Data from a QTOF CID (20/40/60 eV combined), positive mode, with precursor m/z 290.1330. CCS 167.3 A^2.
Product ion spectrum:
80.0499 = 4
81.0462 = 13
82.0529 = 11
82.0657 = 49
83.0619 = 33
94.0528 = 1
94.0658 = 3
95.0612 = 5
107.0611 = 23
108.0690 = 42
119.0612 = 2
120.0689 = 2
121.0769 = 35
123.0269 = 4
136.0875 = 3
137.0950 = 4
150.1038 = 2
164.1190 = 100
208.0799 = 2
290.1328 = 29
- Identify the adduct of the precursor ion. [M+H]+
- Give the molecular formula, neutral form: C15H19N3OS
- Elucidated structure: Cc1cnn(C2CN(CCS(=O)c3ccccc3)C2)c1
